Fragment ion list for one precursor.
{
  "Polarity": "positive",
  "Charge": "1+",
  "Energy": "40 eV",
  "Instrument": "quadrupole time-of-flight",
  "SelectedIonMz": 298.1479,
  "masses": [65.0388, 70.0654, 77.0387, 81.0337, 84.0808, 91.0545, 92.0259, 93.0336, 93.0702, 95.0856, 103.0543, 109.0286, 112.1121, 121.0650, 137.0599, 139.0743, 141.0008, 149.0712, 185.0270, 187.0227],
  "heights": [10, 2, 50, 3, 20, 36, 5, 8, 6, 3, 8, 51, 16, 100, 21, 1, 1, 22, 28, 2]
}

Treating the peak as [M+H]+ leaves a neutral of 298.1479 - 1.0073 = 297.1406 Da.
Formula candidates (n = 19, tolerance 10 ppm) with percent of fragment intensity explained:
C15H21ClFN3 -0.6 ppm, 45%
C13H17F2N5O +1.7 ppm, 81%
C15H23NO3S +2.6 ppm, 94%
best_formula=C15H23NO3S ppm_error=+2.6 rdbe=5
My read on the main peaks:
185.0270 C8H9O3S+, loss of C7H15N
121.0650 C8H9O+, loss of C7H15NO2S
91.0545 C7H7+, loss of C8H17NO3S
84.0808 C5H10N+, loss of C10H14O3S; tetrahydropyridinium (piperidine type)
77.0387 C6H5+, loss of C9H19NO3S; phenyl
Substructure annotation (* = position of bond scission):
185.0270 *S(=O)(=O)c1ccc(OCC)cc1
121.0650 *c1ccc(OCC)cc1
84.0808 *C1CCCCN1*
77.0387 *c1ccc(*)cc1
Formula C15H23NO3S - structure CCOc1ccc(S(=O)(=O)N2CCCCC2CC)cc1.
Isomeric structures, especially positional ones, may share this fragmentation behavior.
